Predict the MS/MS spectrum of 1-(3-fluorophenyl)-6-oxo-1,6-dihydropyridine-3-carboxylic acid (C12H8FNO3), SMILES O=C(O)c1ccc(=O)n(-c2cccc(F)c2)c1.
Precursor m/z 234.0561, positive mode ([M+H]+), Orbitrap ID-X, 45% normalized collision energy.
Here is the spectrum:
234.0557 77 C12H9FNO3+
206.0610 14 C11H9FNO2+
188.0505 46 C11H7FNO+
160.0556 18 C10H7FN+
140.0341 100 C6H6NO3+
122.0399 14
112.0392 13 C5H6NO2+
78.0337 20 C5H4N+
